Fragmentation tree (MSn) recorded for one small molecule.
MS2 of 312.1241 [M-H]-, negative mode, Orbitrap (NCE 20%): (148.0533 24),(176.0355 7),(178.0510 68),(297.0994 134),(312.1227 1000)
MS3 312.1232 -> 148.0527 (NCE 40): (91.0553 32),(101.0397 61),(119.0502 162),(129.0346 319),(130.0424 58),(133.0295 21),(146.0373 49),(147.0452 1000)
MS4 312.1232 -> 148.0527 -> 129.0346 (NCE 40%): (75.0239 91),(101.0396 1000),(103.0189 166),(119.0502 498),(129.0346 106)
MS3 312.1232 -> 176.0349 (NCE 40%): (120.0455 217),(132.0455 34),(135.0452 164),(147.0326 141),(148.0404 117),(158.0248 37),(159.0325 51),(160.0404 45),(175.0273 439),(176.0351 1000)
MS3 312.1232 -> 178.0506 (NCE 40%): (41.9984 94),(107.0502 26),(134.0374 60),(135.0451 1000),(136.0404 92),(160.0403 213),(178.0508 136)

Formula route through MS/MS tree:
C18H18NO4- -(C9H10NO2)-> C9H8O2- -(H3O)-> C9H5O-
C18H18NO4- -(C9H12O)-> C9H6NO3-
C18H18NO4- -(C9H10O)-> C9H8NO3-
What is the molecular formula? C18H19NO4. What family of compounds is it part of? Methoxyphenols. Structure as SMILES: COc1cc(C=CC(=O)NCCc2ccc(O)cc2)ccc1O. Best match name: N-trans-Feruloyltyramine. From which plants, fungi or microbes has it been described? Piper nigrum, Tinospora crispa, Capsicum annuum and 68 more.
